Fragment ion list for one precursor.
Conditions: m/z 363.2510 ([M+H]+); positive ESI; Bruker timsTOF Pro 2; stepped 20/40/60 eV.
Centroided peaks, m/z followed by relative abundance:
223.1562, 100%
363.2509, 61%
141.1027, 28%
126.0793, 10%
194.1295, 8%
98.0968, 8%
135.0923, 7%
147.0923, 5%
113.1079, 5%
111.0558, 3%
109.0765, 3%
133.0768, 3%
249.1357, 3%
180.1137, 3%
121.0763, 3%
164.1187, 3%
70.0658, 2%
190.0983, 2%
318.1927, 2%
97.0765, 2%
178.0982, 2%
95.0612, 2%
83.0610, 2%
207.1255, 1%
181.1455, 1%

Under [M+H]+, neutral M equals 363.2510 - 1.0073 = 362.2437 Da.
Against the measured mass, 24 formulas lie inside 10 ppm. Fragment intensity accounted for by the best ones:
C15H31FN6O3 -1.2 ppm, 31%
C18H30N6O2 +1.9 ppm, 97%
C16H35N4O3P -2.6 ppm, 31%
C18H38N2OS2 +3.2 ppm, 77%
Fragment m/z 194.1295 (C10H16N3O+) is derivable from C18H30N6O2 only; C18H38N2OS2 lacks the atoms for it.
On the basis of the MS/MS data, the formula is C18H30N6O2 (+1.9 ppm; 7 rings and double bonds).
Here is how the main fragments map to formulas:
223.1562 C11H19N4O+, loss of C7H12N2O
194.1295 C10H16N3O+, loss of C8H15N3O
147.0923 C9H11N2+, loss of C9H20N4O2
141.1027 C7H13N2O+, loss of C11H18N4O
135.0923 C8H11N2+, loss of C10H20N4O2
113.1079 C6H13N2+, loss of C12H18N4O2
98.0968 C6H12N+, loss of C12H19N5O2
Formula C18H30N6O2 - structure CC(=O)NCC1CN(C(=O)NCC2(N(C)C)CC2)CC1c1cncn1C.
